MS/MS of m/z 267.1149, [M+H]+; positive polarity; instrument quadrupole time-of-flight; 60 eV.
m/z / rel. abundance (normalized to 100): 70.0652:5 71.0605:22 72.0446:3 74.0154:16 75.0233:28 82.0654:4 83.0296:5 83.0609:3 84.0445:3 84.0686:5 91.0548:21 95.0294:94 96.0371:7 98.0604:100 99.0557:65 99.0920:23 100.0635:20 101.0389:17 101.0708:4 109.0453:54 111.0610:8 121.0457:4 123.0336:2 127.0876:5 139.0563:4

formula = C13H15FN2O3
smiles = C(C)(Oc1cccc(F)c1)C(=O)N1CCNC(=O)C1
